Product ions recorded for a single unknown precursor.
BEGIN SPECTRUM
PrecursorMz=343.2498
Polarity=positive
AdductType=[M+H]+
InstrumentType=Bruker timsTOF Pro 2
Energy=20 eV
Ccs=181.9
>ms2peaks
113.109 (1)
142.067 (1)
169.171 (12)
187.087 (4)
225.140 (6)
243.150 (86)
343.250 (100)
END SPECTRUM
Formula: C20H30N4O
Smiles: C(C)(C)C(CNc1nc2ccccc2cc1CO)N1CCN(C)CC1
Name: (2-{[3-methyl-2-(4-methylpiperazin-1-yl)butyl]amino}quinolin-3-yl)methanol
